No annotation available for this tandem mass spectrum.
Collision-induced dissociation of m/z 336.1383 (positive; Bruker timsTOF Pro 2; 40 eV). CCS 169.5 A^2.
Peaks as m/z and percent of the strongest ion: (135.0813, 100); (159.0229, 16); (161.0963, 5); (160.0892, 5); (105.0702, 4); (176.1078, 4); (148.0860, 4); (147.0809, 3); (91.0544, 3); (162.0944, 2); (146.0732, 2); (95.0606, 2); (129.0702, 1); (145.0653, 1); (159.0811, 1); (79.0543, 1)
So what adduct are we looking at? [M+H]+. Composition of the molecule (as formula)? C16H21N3O3S. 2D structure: COc1ccc2c(c1)N(S(=O)(=O)c1cn(C)c(C)n1)CCCC2.
